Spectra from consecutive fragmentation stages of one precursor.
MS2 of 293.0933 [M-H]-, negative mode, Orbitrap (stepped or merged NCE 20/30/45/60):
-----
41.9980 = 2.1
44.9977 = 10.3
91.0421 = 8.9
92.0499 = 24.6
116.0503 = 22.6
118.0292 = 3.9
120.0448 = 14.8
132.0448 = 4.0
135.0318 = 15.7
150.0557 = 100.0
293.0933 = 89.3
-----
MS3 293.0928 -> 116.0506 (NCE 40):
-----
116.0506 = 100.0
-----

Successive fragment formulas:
C17H13N2O3- -(C9H7NO3)-> C8H6N-
Question: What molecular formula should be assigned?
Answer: C17H14N2O3
Question: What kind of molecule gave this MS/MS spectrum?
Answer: Benzenoids / Benzene and substituted derivatives
Question: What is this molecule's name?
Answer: Cephalandole B
Question: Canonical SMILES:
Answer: COC(=O)c1ccccc1NC(=O)c1c[nH]c2ccccc12
